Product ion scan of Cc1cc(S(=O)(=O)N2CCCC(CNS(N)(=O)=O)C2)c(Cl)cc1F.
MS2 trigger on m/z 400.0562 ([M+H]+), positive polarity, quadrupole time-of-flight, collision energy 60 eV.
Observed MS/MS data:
<pre>
82.0655 = 0.03 "C5H8N+"
83.0296 = 0.04
94.0654 = 0.04 "C6H8N+"
95.0294 = 0.06 "C6H4F+"
107.0295 = 0.22 "C7H4F+"
116.9906 = 0.06
131.0064 = 0.08 "C6H5ClF+"
143.0062 = 1.00 "C7H5ClF+"
159.0011 = 0.13
171.0123 = 0.08
206.9668 = 0.03
</pre>
Ion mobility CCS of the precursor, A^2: 190.1
